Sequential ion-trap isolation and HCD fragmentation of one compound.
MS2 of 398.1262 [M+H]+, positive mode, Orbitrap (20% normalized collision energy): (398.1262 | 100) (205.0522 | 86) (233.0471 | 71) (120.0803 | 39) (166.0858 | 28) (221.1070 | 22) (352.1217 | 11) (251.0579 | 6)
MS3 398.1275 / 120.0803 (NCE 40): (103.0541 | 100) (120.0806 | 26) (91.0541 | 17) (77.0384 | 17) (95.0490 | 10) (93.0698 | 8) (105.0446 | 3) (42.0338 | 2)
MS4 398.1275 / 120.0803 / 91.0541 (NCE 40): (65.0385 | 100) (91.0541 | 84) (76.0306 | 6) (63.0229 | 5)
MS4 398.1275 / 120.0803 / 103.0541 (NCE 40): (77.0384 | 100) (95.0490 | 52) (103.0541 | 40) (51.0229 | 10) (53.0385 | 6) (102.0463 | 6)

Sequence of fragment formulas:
C21H21ClN3O3+, minus C13H11ClN2O3 gives C8H10N+, minus CH3N gives C7H7+
C21H21ClN3O3+, minus C13H11ClN2O3 gives C8H10N+, minus H3N gives C8H7+
{"formula": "C21H20ClN3O3", "smiles": "Cc1[nH]nc(-c2ccc(Cl)cc2)c1CC(=O)NC(Cc1ccccc1)C(=O)O"}
